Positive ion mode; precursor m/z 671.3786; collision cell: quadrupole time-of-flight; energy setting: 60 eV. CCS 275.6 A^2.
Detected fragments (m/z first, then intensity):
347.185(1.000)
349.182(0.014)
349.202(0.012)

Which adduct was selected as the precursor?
[2M+Na]+
Provide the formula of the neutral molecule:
C19H24N4O
PRECURSOR_FORMULA:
C38H48N8NaO2+
Assign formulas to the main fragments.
347.185 C19H24N4NaO+
